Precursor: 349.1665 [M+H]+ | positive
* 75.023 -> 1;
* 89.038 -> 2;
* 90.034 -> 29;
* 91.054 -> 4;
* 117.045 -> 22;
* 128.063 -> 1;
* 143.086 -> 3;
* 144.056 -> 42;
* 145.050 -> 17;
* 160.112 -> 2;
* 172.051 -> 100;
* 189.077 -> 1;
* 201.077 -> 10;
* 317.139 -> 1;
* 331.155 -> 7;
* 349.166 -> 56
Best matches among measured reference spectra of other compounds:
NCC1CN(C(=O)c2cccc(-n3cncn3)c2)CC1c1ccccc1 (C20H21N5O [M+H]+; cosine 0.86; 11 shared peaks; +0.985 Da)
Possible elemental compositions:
C13H20N10S (-0.3 ppm), C20H20N4O2 (+1.7 ppm), C18H25N2O3P (-3.0 ppm), C20H28OS2 (+3.1 ppm), C16H26ClFN2O3 (-6.8 ppm); 64 CHNOPSFCl formulas within 10 ppm
Give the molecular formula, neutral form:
C20H20N4O2
Top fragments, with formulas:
172.051 C9H6N3O+; 144.056 C8H6N3+; 90.034 C6H4N+
Putative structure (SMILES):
O=C(c1cccc(-n2cncn2)c1)N1CCC(CO)(c2ccccc2)C1
Instrument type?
Bruker timsTOF Pro 2
Energy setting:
20/40/60 eV combined
Collision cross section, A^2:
187.0
